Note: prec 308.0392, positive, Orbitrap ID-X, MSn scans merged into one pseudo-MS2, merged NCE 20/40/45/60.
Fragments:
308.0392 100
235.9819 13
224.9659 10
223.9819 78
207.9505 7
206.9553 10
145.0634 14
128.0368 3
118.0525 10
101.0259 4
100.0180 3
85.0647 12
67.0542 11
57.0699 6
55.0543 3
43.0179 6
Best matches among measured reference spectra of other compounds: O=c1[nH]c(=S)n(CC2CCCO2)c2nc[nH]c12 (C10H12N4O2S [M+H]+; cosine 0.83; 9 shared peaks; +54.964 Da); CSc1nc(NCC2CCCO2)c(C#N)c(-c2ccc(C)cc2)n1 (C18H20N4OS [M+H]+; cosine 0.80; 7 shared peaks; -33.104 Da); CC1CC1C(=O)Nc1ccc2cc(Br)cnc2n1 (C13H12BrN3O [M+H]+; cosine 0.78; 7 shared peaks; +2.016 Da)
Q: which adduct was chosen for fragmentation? [M+H]+
Uncharged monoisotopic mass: 307.0320
Which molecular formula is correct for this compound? C13H14BrN3O
Annotate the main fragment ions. 235.9819 C9H7BrN3+, 223.9819 C8H7BrN3+, 145.0634 C8H7N3+
The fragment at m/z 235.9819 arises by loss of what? C4H8O
Are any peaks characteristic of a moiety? 57.0699 = butyl cation
What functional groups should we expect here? benzene ring; pyrimidine; aryl bromide
Structural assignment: Brc1ccc2nc(NCC3CCCO3)ncc2c1
